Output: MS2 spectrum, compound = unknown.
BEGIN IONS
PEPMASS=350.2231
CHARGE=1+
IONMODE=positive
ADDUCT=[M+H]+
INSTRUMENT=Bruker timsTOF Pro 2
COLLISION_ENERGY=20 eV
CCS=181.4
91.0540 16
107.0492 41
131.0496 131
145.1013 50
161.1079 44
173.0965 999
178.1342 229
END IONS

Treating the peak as [M+H]+ leaves a neutral of 350.2231 - 1.0073 = 349.2158 Da.
Formula: C22H27N3O, +1.2 ppm, RDBE 11 (one of 20 candidates at 10 ppm).
Given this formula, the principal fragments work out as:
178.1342 C10H16N3+, loss of C12H12O
173.0965 C12H13O+, loss of C10H15N3
161.1079 C10H13N2+, loss of C12H15NO
145.1013 C11H13+, loss of C11H15N3O
131.0496 C9H7O+, loss of C13H21N3
107.0492 C7H7O+, loss of C15H21N3
Q: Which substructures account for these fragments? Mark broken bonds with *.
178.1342 *NC1CCN(c2ccccn2)CC1
173.0965 *C1CC2(CCC2)Oc2ccccc21
161.1079 *C1CCN(c2ccccn2)CC1
Pretty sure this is c1ccc(N2CCC(NC3CC4(CCC4)Oc4ccccc43)CC2)nc1 - formula checks out as C22H27N3O.
